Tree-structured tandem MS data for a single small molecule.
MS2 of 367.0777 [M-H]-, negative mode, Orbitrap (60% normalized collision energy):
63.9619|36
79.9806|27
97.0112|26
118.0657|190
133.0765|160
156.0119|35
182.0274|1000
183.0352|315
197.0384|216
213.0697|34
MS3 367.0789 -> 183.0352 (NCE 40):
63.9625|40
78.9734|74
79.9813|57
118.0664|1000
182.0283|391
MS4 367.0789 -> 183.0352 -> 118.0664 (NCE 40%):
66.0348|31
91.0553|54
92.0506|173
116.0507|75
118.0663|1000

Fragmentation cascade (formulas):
C16H19N2O4S2- -(C8H10NO2S)-> C8H9NO2S-
Formula	C16H20N2O4S2
Smiles	c1(C(C)N(C)Cc2cc(C(=O)O)sc2C)ccc(S(N)(=O)=O)cc1
